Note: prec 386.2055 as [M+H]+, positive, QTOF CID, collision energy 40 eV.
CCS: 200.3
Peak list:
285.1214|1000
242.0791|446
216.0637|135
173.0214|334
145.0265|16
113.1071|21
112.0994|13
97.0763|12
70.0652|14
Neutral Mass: 385.1977
Precursor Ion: C19H27F3N3O2+
Fragments: 285.1214 C14H16F3N2O+, 242.0791 C12H11F3NO+, 173.0214 C8H4F3O+
Formula: C19H26F3N3O2
Rdbe: 7
Groups: amide; tertiary amine; benzene ring; piperazine; trifluoromethyl
Smiles: CC(C(=O)NC(C)(C)C)N1CCN(C(=O)c2cccc(C(F)(F)F)c2)CC1
